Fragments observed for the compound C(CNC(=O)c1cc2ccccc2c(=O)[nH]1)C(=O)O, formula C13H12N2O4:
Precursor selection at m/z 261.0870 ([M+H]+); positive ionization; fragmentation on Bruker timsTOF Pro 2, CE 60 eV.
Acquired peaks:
LARGE	89.0393
MEDIUM	117.0339, 144.0449 [C9H6NO+]
CCS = 158.1
